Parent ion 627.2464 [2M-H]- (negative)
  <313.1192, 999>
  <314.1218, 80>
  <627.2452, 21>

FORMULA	C17H18N2O4
INSTRUMENT	Bruker timsTOF Pro 2
COLLISION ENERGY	20 eV
CCS	239.1
